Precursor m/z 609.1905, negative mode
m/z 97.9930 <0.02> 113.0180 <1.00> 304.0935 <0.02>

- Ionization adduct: [2M-H]-
- Predicted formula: C15H16FN3OS
- Which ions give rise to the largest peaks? 113.0180 C4H5N2S-
- Putative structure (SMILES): Cc1cnc(NC(=O)NC2CCCc3cc(F)ccc32)s1
- MS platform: Bruker timsTOF Pro 2
- Which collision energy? 60 eV
- CCS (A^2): 242.2
